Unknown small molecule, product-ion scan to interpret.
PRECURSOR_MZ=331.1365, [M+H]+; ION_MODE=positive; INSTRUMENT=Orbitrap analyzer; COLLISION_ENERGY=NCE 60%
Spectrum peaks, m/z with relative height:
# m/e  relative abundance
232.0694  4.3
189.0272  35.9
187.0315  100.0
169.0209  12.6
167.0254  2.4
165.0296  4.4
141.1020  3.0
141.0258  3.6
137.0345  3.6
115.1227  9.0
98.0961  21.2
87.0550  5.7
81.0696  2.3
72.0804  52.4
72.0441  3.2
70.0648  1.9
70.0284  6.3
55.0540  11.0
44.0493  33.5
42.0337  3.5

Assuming [M+H]+, subtracting the adduct gives 331.1365 - 1.0073 = 330.1292 Da for the neutral.
Of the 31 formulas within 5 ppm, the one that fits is C14H17F3N4O2 (-3.4 ppm, RDBE 7).
What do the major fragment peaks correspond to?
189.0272 C7H4F3N2O+, loss of C7H14N2O
169.0209 C7H3F2N2O+, loss of C7H15FN2O
115.1227 C6H15N2+, loss of C8H3F3N2O2
98.0961 C6H12N+, loss of C8H6F3N3O2
87.0550 C3H7N2O+, loss of C11H11F3N2O
72.0804 C4H10N+, loss of C10H8F3N3O2; valine immonium
70.0284 C3H4NO+, loss of C11H14F3N3O
55.0540 C4H7+, loss of C10H11F3N4O2
44.0493 C2H6N+, loss of C12H12F3N3O2
Fragmentation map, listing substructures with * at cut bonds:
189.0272 *C(=O)Nc1ccc(C(F)(F)F)nc1
70.0284 *CCNC(*)=O
55.0540 *C(*)C(C)C
Structure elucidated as CC(C)C1C(=O)NCCN1C(=O)Nc1ccc(C(F)(F)F)nc1; its formula is C14H17F3N4O2.
